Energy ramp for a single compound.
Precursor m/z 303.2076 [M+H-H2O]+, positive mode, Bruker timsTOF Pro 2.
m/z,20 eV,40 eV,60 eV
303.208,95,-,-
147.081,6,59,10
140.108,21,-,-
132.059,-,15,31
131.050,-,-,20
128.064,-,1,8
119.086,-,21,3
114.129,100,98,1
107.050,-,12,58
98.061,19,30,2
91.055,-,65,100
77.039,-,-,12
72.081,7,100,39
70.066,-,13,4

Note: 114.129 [C7H16N+] is the top peak at low CE, replaced by 91.055 [C7H7+] once the energy is high.
formula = C18H28N2O3
smiles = CC(C)N(CC(C)(C)O)C(=O)NCC1CCOc2ccccc21
